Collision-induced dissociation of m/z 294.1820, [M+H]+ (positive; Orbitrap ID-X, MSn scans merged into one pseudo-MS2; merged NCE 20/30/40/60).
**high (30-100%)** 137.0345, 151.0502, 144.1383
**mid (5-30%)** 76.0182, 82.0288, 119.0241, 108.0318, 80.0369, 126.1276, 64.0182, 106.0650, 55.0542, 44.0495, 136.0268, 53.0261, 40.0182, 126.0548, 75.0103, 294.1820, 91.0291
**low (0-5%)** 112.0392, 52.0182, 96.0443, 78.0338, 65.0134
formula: C15H23N3O3
fragments: 151.0502 C7H7N2O2+; 144.1383 C8H18NO+; 137.0345 C6H5N2O2+
smiles: c1cc(NC(=O)N2CCC(O)CC(C)(C)C2)cc(OC)n1
